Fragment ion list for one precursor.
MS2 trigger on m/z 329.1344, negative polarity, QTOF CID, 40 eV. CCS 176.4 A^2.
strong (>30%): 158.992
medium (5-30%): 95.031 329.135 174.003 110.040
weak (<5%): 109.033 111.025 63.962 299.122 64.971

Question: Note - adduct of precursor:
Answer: [M-H]-
Question: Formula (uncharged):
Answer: C15H23FN2O3S
Question: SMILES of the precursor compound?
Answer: CC(C)C(CNS(=O)(=O)c1cccc(F)c1)N1CCOCC1
